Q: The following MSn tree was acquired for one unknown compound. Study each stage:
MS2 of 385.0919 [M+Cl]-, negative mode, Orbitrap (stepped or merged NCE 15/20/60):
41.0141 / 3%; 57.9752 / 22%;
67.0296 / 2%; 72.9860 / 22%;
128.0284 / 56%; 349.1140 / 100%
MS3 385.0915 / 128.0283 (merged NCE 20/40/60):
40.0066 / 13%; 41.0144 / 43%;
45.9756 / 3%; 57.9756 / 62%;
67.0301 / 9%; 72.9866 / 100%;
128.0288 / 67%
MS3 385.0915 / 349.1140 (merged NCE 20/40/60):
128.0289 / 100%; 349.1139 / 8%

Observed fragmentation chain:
C16H19ClFN4O2S-, minus ClH gives C16H18FN4O2S-
Provide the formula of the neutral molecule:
C16H19FN4O2S
Substance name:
3-(5-ethyl-1,3,4-thiadiazol-2-yl)-1-[4-(4-fluorophenyl)oxan-4-yl]urea
What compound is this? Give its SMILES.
CCc1nnc(NC(=O)NC2(c3ccc(F)cc3)CCOCC2)s1
